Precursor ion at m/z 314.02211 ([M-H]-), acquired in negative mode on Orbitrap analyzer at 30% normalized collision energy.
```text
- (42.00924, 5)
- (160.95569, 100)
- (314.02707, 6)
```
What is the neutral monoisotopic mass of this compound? 315.0290. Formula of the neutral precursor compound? C11H11Cl2N5O2. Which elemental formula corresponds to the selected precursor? C11H10Cl2N5O2-. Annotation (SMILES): CC(Oc1ccc(Cl)cc1Cl)C(=O)Nc1nnn(C)n1.
